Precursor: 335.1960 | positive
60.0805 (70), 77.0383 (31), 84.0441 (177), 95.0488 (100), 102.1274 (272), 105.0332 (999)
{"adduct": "[M+H]+", "formula": "C18H26N2O4", "class": "Amino acids, peptides, and analogues", "groups": "carboxylic acid; amide; benzene ring", "smiles": "CCCN(CCC)C(=O)C(CCC(=O)O)NC(=O)c1ccccc1", "name": "proglumide", "instrument": "Orbitrap ID-X", "collision_energy": "60% (normalized)"}
